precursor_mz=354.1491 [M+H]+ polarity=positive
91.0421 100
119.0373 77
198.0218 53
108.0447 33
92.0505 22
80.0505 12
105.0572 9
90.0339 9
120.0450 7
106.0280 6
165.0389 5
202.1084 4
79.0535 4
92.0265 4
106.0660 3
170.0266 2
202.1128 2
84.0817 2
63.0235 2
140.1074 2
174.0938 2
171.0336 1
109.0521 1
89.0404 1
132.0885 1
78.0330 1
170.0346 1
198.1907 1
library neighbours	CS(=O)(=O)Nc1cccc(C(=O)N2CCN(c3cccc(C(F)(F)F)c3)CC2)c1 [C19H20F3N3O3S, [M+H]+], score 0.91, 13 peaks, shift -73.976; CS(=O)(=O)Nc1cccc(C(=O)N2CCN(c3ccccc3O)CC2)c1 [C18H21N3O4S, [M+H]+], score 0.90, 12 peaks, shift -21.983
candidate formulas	C19H22F3NS (-1.9 ppm), C16H23N3O4S (+2.5 ppm), C13H25ClFN5OS (-9.7 ppm); 65 CHNOPSFCl formulas within 10 ppm
formula	C16H23N3O4S
groups	amide; aniline nitrogen; sulfonamide; benzene ring; piperidine
smiles	CCNC(=O)C1CCCN(C(=O)c2cccc(NS(C)(=O)=O)c2)C1
instrument	Bruker timsTOF Pro 2
collision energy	60 eV
ccs	185.8
